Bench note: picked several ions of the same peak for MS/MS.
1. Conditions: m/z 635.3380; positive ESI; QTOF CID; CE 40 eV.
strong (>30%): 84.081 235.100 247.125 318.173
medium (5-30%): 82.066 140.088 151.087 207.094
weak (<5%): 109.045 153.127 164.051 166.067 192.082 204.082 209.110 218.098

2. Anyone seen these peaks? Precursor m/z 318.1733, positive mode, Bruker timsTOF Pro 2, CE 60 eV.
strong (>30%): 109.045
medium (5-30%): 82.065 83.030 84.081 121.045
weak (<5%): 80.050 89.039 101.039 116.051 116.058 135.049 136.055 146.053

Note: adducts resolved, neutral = 317.1654 from 635.3380 as [2M+H]+; 317.1660 from 318.1733 as [M+H]+.
1. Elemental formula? C16H20FN5O
2. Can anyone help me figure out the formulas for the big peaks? from the [M+H]+ precursor, 121.045 C8H6F+, 109.045 C7H6F+, 84.081 C5H10N+, 82.065 C5H8N+
3. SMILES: CN(Cc1ccccc1F)C(=O)c1cn(C2CCNCC2)nn1
4. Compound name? N-[(2-fluorophenyl)methyl]-N-methyl-1-(piperidin-4-yl)-1H-1,2,3-triazole-4-carboxamide
